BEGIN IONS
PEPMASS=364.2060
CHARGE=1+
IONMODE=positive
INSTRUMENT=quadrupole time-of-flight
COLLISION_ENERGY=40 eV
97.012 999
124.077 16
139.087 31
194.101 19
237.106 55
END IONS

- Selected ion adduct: [M+H]+
- Suggest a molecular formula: C19H29N3O2S
- Main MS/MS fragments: 237.106 C12H17N2OS+; 139.087 C7H11N2O+; 97.012 C5H5S+
- DBE: 7
- Substructures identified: tertiary amine, urea, piperidine, morpholine, thiophene
- Structural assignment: O=C(NCC1CCN(Cc2cccs2)CC1)N1CCOCC1C1CC1
